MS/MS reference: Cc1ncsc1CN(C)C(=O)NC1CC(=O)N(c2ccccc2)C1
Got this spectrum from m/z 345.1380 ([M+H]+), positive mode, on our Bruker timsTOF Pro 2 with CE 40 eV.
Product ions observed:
strong (>30%): 160.076 [C10H10NO+]
medium (5-30%): 100.022 [C4H6NS+] 112.022 [C5H6NS+] 132.081 [C9H10N+]
weak (<5%): 104.050 [C7H6N+] 117.059 118.066 [C8H8N+] 186.070 [C7H12N3OS+] 203.082 [C11H11N2O2+]
